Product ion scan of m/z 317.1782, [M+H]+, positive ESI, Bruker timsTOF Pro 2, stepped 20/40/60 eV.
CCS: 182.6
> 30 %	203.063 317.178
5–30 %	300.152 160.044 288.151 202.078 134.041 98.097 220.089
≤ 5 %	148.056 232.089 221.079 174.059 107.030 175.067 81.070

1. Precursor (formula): C17H22FN4O+
2. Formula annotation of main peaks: 300.152 C17H19FN3O+, 288.151 C16H19FN3O+, 232.089 C12H11FN3O+, 220.089 C11H11FN3O+, 203.063 C11H8FN2O+, 202.078 C11H9FN3+, 160.044 C9H5FN2+, 98.097 C6H12N+
3. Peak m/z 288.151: C16H19FN3O+
4. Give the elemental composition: C17H21FN4O
5. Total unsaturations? 9
6. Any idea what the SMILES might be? Cc1cc(C(=O)NC2CCNC2(C)C)nn1-c1ccc(F)cc1
